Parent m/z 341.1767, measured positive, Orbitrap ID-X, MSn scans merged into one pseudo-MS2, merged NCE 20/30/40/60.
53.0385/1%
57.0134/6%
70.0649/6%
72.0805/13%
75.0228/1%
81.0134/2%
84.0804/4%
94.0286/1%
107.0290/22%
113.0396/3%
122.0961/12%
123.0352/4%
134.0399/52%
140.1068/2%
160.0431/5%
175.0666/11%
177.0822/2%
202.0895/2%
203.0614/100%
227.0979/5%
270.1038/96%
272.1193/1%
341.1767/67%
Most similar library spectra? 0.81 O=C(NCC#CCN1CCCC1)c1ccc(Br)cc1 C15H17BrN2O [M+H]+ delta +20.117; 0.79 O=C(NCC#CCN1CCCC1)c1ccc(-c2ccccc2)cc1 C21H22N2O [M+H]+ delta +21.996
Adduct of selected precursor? [M+H]+
Neutral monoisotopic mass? 340.1699
Identify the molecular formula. C19H21FN4O
Identify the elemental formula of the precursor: C19H22FN4O+
Propose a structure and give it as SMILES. Cn1nc(-c2ccc(F)cc2)cc1C(=O)NCC#CCN1CCCC1
